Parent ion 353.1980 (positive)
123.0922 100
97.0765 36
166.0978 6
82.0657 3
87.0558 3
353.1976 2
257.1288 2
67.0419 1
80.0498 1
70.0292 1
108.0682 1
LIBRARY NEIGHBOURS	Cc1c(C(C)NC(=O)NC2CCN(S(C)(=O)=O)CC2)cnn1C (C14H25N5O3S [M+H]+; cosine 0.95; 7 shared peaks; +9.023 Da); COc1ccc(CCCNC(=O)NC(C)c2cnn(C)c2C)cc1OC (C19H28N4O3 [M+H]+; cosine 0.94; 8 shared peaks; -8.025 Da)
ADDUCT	[M+H]+
FORMULA	C20H24N4O2
GROUPS	urea, benzene ring, pyrazole
SMILES	Cc1c(C(C)NC(=O)NCCOc2ccc3ccccc3c2)cnn1C
INSTRUMENT	Bruker timsTOF Pro 2
COLLISION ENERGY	20/40/60 eV combined
CCS	175.7
